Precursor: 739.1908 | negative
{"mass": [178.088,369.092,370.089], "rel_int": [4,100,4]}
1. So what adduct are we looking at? [2M-H]-
2. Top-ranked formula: C19H18N2O4S
3. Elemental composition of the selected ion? C38H35N4O8S2-
4. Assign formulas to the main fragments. 178.088 C10H12NO2-
5. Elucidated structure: O=C(Cc1coc(-c2cccs2)n1)N1CCOC(c2cccc(O)c2)C1
6. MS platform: Bruker timsTOF Pro 2
7. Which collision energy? 40 eV
8. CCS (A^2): 258.7
